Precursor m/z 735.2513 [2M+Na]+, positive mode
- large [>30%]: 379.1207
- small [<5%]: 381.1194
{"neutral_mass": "356.1307", "formula": "C18H20N4O2S", "precursor_ion": "C36H40N8NaO4S2+", "instrument": "Bruker timsTOF Pro 2", "collision_energy": "20 eV", "ccs": "263.2"}
